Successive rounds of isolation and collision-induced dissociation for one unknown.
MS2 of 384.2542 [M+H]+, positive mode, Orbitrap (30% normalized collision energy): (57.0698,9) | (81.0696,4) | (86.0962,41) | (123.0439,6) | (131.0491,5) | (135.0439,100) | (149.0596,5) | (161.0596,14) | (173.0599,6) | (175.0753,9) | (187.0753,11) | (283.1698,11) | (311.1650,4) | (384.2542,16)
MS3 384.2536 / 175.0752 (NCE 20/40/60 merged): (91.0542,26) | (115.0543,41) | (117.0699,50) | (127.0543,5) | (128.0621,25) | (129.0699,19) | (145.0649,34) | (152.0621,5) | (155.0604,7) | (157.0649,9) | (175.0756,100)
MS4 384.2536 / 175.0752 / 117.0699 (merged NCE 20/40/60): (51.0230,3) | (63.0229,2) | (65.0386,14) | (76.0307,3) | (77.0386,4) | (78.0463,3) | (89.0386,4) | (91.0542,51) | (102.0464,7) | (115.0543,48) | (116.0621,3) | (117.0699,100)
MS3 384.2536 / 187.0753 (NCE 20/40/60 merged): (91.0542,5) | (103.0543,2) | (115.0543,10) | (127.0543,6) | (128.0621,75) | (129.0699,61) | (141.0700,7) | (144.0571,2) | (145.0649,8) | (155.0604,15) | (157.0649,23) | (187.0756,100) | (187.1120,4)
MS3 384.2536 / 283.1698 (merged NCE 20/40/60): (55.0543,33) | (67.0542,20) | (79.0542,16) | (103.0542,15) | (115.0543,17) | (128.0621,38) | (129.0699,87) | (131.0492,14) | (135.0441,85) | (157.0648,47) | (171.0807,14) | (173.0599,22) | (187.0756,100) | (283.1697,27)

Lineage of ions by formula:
C24H34NO3+, minus C13H23NO gives C11H11O2+, minus C2H2O2 gives C9H9+
C24H34NO3+, minus C12H23NO gives C12H11O2+
C24H34NO3+, minus C5H11NO gives C19H23O2+
1. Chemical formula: C24H33NO3
2. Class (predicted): Organoheterocyclic compounds / Benzodioxoles
3. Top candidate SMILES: CC(C)CNC(=O)C=CC=CCCCCCCC=Cc1ccc2c(c1)OCO2
4. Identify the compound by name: guineensine
